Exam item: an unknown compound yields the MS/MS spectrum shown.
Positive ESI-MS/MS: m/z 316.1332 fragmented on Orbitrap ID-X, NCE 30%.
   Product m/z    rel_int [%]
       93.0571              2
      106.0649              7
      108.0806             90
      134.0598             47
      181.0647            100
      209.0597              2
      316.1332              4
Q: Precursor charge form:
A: [M+H]+
Q: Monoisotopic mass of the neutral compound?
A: 315.1259
Q: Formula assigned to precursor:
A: C21H18NO2+
Q: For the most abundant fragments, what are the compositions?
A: 181.0647 C13H9O+; 134.0598 C8H8NO+; 108.0806 C7H10N+
Q: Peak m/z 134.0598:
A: C8H8NO+
Q: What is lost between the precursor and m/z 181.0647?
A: C8H9NO
Q: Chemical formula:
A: C21H17NO2
Q: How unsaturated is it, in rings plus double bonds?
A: 14
Q: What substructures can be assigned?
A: amide; benzene ring; furan
Q: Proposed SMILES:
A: CN(C(=O)Cc1coc2ccc3ccccc3c12)c1ccccc1
